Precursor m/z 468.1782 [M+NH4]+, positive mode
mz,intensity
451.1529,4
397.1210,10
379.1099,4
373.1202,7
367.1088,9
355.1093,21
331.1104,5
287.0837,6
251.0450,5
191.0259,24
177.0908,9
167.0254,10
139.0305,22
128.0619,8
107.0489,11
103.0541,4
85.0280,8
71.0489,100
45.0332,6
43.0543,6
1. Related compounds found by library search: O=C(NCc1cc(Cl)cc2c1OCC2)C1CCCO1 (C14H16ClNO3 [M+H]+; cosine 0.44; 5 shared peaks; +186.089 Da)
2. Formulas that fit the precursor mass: C23H27ClO7 (-0.3 ppm), C16H24ClF5N4O3 (-3.0 ppm), C16H32ClFN2O5S2 (+4.1 ppm); 136 CHNOPSFCl formulas within 5 ppm
3. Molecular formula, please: C23H27ClO7
4. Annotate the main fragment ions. 397.1210 C23H22ClO4+; 367.1088 C22H20ClO3+; 355.1093 C21H20ClO3+; 191.0259 C11H8ClO+; 167.0254 C9H8ClO+; 139.0305 C8H8Cl+; 107.0489 C7H7O+; 71.0489 C4H7O+
5. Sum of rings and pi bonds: 10
6. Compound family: Organooxygen compounds / Carbohydrates and carbohydrate conjugates
7. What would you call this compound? Empagliflozin
8. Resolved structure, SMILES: OC1C(CO)OC(c2ccc(Cl)c(Cc3ccc(OC4CCOC4)cc3)c2)C(O)C1O
9. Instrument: Orbitrap ID-X, MSn scans merged into one pseudo-MS2
10. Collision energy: NCE 15/20/40/60 merged
